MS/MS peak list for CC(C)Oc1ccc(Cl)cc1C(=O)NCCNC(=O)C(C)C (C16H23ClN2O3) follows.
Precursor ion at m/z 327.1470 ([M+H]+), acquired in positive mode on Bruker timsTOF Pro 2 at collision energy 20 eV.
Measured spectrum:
big peaks: 131.1188 [C6H15N2O+], 285.1003 [C13H18ClN2O3+], 197.0424, 114.0922 [C6H12NO+], 198.0326 [C9H9ClNO2+], 215.0587 [C9H12ClN2O2+]
mid-size peaks: 327.1472 [C16H24ClN2O3+], 240.0787 [C12H15ClNO2+]
CCS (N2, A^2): 178.9
